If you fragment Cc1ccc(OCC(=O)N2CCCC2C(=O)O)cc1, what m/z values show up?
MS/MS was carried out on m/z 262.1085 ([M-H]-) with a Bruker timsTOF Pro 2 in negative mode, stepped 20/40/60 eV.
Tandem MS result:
105.035: I = 36 [C7H5O-]
106.043: I = 29 [C7H6O-]
107.050: I = 999 [C7H7O-]
114.056: I = 85 [C5H8NO2-]
147.045: I = 78 [C9H7O2-]
154.051: I = 22 [C7H8NO3-]
262.109: I = 45 [C14H16NO4-]
